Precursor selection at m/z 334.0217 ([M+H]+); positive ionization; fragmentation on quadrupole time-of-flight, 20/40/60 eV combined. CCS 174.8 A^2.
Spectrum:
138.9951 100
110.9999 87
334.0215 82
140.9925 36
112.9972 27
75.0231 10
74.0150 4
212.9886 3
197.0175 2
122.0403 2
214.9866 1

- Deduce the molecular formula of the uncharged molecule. C15H9ClFN3OS
- Resolved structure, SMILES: O=C(Nc1nc(-c2ccc(F)cc2)ns1)c1cccc(Cl)c1
